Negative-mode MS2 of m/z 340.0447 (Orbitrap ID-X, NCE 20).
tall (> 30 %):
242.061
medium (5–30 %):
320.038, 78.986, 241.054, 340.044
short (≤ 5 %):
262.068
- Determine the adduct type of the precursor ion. [M-H]-
- Which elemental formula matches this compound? C15H13F2NO4S
- Neutral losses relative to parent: FH (hydrogen fluoride) to 320.038
- SMILES: CC(=O)c1ccc(NS(C)(=O)=O)c(Oc2ccc(F)cc2F)c1
